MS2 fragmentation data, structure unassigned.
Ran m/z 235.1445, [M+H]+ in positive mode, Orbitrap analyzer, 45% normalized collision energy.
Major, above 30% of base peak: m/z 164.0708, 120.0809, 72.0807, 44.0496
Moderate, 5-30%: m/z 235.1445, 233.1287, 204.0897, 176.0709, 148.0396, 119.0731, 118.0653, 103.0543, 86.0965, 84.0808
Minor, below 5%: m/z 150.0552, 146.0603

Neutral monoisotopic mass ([M+H]+): 235.1445 - 1.0073 = 234.1372 Da
The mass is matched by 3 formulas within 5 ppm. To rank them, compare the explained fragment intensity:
C13H18N2O2 +1.7 ppm, 100%
C6H18N8S -1.2 ppm, 45%
C10H19FN2O3 -3.2 ppm, 45%
A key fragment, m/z 120.0809, matches C8H10N+ derived from C13H18N2O2 and has no counterpart in C6H18N8S.
Scoring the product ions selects C13H18N2O2 (mass error +1.7 ppm, RDBE 6).
So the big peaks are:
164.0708 C9H10NO2+, loss of C4H9N
120.0809 C8H10N+, loss of C5H9NO2
84.0808 C5H10N+, loss of C8H9NO2
72.0807 C4H10N+, loss of C9H9NO2
44.0496 C2H6N+, loss of C11H13NO2
The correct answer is 4-(4-ETHYLPIPERAZIN-1-YL)BENZOIC ACID, C13H18N2O2, SMILES CCN1CCN(c2ccc(C(=O)O)cc2)CC1.
